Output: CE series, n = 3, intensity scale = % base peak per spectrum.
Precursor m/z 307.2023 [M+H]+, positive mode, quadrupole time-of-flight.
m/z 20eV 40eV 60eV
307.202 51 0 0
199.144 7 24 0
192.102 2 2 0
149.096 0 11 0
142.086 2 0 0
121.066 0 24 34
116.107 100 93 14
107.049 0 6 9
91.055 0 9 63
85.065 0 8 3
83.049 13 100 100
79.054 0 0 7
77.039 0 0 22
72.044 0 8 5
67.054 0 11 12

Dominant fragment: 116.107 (C6H14NO+) at low energy, 83.049 (C5H7O+) at high energy.
Fragments	199.144 C10H19N2O2+; 149.096 C10H13O+; 121.066 C8H9O+; 116.107 C6H14NO+; 91.055 C7H7+; 83.049 C5H7O+; 77.039 C6H5+; 67.054 C5H7+
Formula	C17H26N2O3
Smiles	Cc1ccc(OCC(C)NC(=O)N(C)CC2CCOC2)cc1
Name	3-methyl-1-[1-(4-methylphenoxy)propan-2-yl]-3-[(oxolan-3-yl)methyl]urea
